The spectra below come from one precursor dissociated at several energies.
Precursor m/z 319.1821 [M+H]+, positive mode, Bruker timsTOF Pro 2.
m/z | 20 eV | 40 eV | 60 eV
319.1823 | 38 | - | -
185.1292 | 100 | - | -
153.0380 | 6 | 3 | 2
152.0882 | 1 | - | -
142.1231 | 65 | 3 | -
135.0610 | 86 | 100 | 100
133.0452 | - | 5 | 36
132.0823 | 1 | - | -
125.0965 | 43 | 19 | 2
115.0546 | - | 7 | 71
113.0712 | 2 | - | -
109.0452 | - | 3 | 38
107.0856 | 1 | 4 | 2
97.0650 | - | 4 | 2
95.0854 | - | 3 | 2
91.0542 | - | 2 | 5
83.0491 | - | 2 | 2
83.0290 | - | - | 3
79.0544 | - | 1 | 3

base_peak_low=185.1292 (C9H17N2O2+); base_peak_high=135.0610 (C9H8F+)
Fragments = 185.1292 C9H17N2O2+, 142.1231 C8H16NO+, 135.0610 C9H8F+, 133.0452 C9H6F+, 125.0965 C8H13O+, 115.0546 C9H7+, 109.0452 C7H6F+
Formula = C18H23FN2O2
Name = 3-{7,7-dimethyl-2-oxabicyclo[3.2.0]heptan-6-yl}-1-(5-fluoro-2,3-dihydro-1H-inden-1-yl)urea
Smiles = CC1(C)C(NC(=O)NC2CCc3cc(F)ccc32)C2CCOC21
